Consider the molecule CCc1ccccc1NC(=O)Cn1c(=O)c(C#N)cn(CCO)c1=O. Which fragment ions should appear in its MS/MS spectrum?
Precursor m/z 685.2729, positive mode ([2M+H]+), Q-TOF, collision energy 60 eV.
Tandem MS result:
107.0250:3[C5H3N2O+] 151.0509:5[C7H7N2O2+] 164.0461:4[C7H6N3O2+] 165.0301:7[C7H5N2O3+] 182.0571:7[C7H8N3O3+] 194.0565:100[C8H8N3O3+] 222.0515:19[C9H8N3O4+]
